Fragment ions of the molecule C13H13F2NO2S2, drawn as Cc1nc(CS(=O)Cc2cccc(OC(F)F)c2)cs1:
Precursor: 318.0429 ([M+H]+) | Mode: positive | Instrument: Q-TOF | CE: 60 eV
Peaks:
up to 5%: [83.030 / 115.026 / 77.039 / 72.991 / 157.046]
5 to 30%: [72.003 / 109.046 / 107.050 / 112.022]
over 30%: [113.030 / 70.995]
